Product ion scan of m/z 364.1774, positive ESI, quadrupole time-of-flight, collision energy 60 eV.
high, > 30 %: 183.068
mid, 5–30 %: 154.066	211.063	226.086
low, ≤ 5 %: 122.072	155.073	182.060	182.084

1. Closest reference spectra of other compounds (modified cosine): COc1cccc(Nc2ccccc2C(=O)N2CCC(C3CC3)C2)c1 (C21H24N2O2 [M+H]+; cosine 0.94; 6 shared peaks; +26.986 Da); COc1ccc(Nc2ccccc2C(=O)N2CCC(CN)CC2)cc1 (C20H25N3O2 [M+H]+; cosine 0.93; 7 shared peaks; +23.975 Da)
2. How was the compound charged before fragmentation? [M+H]+
3. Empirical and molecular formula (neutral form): C20H21N5O2
4. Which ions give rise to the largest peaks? 226.086 C14H12NO2+; 211.063 C11H7N4O+; 183.068 C10H7N4+; 182.084 C12H10N2+; 155.073 C11H9N+; 154.066 C11H8N+
5. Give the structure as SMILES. COc1cccc(Nc2ccccc2C(=O)NC2CCc3ncnn3C2)c1
